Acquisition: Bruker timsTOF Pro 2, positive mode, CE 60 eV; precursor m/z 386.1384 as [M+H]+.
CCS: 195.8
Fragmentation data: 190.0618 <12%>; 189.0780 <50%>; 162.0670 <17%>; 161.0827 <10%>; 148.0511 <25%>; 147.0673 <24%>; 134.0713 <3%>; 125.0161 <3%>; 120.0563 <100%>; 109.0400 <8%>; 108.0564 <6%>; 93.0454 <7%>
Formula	C19H20ClN5O2
Smiles	Cc1oc(-c2cnn(C)c2)nc1C(=O)N1CCNCC1c1cccc(Cl)c1
